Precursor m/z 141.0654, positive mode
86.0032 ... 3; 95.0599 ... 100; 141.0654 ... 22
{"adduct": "[M+H]+", "neutral_mass": "140.0586", "candidate_formulas": "C6H8N2O2 (-3.2 ppm)", "formula": "C6H8N2O2", "neutral_losses": "CH2O2 (formic acid (or H2O + CO)) to 95.0599", "smiles": "Cc1cnn(CC(=O)O)c1", "instrument": "Orbitrap ID-X", "collision_energy": "NCE 20%"}
